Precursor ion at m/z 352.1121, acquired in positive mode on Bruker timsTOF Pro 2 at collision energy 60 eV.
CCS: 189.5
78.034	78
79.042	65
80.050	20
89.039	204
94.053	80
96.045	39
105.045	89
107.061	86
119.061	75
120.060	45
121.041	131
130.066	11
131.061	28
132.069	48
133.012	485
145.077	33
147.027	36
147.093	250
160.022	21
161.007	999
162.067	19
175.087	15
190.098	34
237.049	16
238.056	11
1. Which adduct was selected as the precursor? [M+H]+
2. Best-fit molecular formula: C19H17N3O2S
3. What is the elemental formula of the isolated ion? C19H18N3O2S+
4. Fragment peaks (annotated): 161.007 C9H5OS+; 147.093 C9H11N2+; 133.012 C8H5S+
5. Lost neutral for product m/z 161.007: C10H13N3O
6. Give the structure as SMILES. C(=O)(NC1CCCN(c2cccnc2)C1=O)c1cc2ccccc2s1
